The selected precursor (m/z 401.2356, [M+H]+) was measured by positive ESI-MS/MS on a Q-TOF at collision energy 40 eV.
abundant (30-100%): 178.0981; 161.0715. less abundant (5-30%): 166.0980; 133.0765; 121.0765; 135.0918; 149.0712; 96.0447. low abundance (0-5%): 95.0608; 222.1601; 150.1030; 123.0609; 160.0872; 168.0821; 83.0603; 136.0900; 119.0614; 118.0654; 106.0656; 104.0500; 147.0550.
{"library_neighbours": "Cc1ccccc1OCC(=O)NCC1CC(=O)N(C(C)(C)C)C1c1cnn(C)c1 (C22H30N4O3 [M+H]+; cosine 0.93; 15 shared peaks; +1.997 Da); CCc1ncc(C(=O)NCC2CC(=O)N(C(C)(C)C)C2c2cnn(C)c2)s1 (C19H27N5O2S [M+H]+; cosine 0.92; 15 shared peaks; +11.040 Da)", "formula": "C22H29FN4O2", "smiles": "N1(C(C)(C)C)C(=O)CC(CNC(=O)C(C)c2ccccc2F)C1c1cnn(C)c1"}
